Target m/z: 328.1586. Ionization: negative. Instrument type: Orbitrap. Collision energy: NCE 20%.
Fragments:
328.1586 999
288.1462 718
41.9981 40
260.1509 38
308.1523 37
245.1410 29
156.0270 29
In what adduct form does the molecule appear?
[M-H]-
Theoretical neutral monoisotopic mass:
329.1663
Report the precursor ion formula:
C14H20F2N5O2-
Which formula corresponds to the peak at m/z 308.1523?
C14H19FN5O2-
What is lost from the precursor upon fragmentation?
FH (hydrogen fluoride) to 308.1523
Empirical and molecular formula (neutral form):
C14H21F2N5O2
SMILES:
CC(C)Cn1ncc(NC(=O)N2CCNC(=O)C2C)c1C(F)F
